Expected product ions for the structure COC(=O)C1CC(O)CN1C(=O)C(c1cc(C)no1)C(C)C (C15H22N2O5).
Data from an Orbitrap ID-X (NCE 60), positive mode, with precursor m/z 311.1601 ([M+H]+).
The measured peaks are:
55.018 : 3 [C3H3O+]
55.054 : 3 [C4H7+]
58.065 : 4 [C3H8N+]
68.049 : 42 [C4H6N+]
69.070 : 3 [C5H9+]
82.028 : 100 [C4H4NO+]
86.060 : 90 [C4H8NO+]
96.044 : 4 [C5H6NO+]
100.075 : 2 [C5H10NO+]
128.070 : 2 [C6H10NO2+]
138.091 : 3 [C8H12NO+]
146.081 : 7 [C6H12NO3+]
